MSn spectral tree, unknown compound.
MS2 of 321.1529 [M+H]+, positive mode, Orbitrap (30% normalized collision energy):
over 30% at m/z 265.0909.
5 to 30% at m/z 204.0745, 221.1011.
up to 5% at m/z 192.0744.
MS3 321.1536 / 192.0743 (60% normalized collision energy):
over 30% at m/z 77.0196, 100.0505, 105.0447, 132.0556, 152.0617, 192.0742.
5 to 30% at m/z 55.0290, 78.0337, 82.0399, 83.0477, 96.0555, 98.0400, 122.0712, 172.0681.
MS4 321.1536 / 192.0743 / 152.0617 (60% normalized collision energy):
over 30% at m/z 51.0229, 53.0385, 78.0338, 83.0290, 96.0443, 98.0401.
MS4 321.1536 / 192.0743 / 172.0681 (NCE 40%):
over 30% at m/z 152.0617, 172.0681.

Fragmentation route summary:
C13H20F3N4O2+, minus C6H11NO2 gives C7H9F3N3+, minus F2H2 gives C7H7FN3+
C13H20F3N4O2+, minus C6H11NO2 gives C7H9F3N3+, minus FH gives C7H8F2N3+
{"formula": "C13H19F3N4O2", "smiles": "CC(C)(C)OC(=O)NCc1nnc2n1CC(C(F)(F)F)CC2"}
